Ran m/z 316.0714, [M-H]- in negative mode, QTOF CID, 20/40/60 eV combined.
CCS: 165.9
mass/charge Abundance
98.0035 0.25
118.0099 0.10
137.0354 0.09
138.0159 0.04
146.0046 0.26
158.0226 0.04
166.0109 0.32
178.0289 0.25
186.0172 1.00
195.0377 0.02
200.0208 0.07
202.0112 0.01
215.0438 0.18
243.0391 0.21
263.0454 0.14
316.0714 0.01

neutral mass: 317.0787
precursor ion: C13H10F4N3O2-
fragments: 186.0172 C8H3F3NO-; 166.0109 C8H2F2NO-; 146.0046 C8HFNO-
formula: C13H11F4N3O2
rdbe: 8
groups: amide, nitrile, benzene ring, trifluoromethyl, aryl fluoride
smiles: CN(CCC#N)C(=O)C(=O)Nc1cc(C(F)(F)F)ccc1F
